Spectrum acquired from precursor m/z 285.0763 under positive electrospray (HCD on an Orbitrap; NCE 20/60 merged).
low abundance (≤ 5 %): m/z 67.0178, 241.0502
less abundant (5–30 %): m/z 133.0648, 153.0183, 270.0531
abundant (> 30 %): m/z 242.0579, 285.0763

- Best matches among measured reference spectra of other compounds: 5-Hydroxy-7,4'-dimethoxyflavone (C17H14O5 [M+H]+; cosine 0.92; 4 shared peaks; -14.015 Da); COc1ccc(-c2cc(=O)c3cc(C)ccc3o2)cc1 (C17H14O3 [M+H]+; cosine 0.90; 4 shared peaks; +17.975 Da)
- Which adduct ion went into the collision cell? [M+H]+
- Mass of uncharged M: 284.0685
- Based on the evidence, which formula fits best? C16H12O5
- Degree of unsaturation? 11
- npclassifier: Shikimates and Phenylpropanoids / Flavonoids / Flavones
- Library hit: acacetin
- What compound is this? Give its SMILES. COc1ccc(-c2cc(=O)c3c(O)cc(O)cc3o2)cc1
- Biological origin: Ginkgo biloba, Carthamus tinctorius, among others
